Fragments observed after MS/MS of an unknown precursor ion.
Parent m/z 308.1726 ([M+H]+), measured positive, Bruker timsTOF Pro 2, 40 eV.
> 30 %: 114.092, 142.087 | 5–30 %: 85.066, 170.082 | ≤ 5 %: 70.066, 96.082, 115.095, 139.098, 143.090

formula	C14H21N5O3
smiles	Cc1nc2n(n1)CCN(C(=O)CN1CCCCC(O)C1=O)C2
